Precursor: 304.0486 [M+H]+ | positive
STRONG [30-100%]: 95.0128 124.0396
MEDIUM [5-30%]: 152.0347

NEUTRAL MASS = 303.0411
CANDIDATE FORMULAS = C14H10ClN3O3 (+0.8 ppm), C8H11ClN7O2P (+4.2 ppm), C12H9N5O3S (-4.2 ppm); 58 CHNOPSFCl formulas within 10 ppm
FORMULA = C14H10ClN3O3
FRAGMENTS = 124.0396 C6H6NO2+, 95.0128 C5H3O2+
GROUPS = amide, benzene ring, furan, aryl chloride
SMILES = c1cc(-c2noc(CNC(=O)c3ccco3)n2)ccc1Cl
INSTRUMENT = Bruker timsTOF Pro 2
COLLISION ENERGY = stepped 20/40/60 eV
CCS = 167.3
